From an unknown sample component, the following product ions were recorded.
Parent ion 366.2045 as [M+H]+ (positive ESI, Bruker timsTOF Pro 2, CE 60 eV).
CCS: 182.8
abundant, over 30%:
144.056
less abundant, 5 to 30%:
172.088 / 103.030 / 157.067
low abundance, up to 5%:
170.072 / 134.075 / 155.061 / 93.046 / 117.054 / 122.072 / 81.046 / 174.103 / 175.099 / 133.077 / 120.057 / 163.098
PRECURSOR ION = C19H24N7O+
FORMULA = C19H23N7O
GROUPS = amide; aniline nitrogen; nitrile; pyridine; pyrrolidine; pyrimidine
NAME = 4-[(3R)-3-[(6-cyanopyridin-2-yl)amino]pyrrolidin-1-yl]-N,N,5,6-tetramethylpyrimidine-2-carboxamide
SMILES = Cc1nc(C(=O)N(C)C)nc(N2CCC(Nc3cccc(C#N)n3)C2)c1C
